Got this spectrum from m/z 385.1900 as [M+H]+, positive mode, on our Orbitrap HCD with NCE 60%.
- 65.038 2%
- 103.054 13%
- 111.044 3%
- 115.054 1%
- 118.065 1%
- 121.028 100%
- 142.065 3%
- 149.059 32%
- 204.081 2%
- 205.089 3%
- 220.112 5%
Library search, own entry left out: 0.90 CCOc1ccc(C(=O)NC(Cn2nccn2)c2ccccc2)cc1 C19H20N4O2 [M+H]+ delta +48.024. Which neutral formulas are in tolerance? C20H25ClN6 (-0.5 ppm), C18H34Cl2O4 (-1.8 ppm), C25H24N2O2 (-2.7 ppm), C17H26ClFN6O (-3.5 ppm), C12H23F3N8O3 (-4.7 ppm); 40 CHNOPSFCl formulas within 5 ppm. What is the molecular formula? C25H24N2O2. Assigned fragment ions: 149.059 C9H9O2+; 121.028 C7H5O2+; 103.054 C8H7+. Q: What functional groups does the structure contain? amide; benzene ring; indole. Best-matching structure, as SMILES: CCOc1ccc(C(=O)NCC(c2ccccc2)c2c[nH]c3ccccc23)cc1.
